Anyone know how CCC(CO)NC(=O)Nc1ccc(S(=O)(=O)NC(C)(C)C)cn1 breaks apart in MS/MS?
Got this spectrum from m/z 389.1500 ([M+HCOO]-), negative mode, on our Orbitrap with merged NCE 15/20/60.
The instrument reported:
strong (>30%): 228.0812 [C9H14N3O2S-] 93.0454 [C5H5N2-] 343.1450 [C14H23N4O4S-]
medium (5-30%): 155.9996 [C5H4N2O2S-] 108.0326
weak (<5%): 135.0356 172.0182 [C5H6N3O2S-] 120.0122 [C3H6NO2S-]
